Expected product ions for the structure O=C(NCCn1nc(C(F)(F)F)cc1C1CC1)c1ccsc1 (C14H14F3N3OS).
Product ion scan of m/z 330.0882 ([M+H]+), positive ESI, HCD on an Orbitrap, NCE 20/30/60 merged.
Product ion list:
# strong
110.9897 [C5H3OS+]	154.0319 [C7H8NOS+]
# medium
203.0791 [C9H10F3N2+]	330.0880 [C14H15F3N3OS+]
# weak
267.0399 [C12H9F2N2OS+]	312.0777 [C14H13F3N3S+]
